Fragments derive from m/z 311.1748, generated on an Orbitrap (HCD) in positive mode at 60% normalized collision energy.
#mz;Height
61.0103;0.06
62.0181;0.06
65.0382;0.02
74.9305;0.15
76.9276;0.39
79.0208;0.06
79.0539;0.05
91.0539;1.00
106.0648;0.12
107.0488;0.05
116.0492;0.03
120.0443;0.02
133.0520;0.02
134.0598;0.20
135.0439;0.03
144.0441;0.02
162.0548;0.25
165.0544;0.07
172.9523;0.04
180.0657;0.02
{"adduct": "[M+H-H2O]+", "candidate_formulas": "C11H28N4O5S (+0.1 ppm), C15H28F3O2P (+0.6 ppm), C19H24N2O3 (-1.8 ppm), C11H26ClFN6O2 (-2.7 ppm), C13H29ClN2O5 (+4.8 ppm); 19 CHNOPSFCl formulas within 5 ppm", "formula": "C19H24N2O3", "class": "Benzoic acids and derivatives", "name": "labetalol", "smiles": "CC(CCc1ccccc1)NCC(O)c1ccc(O)c(C(N)=O)c1"}
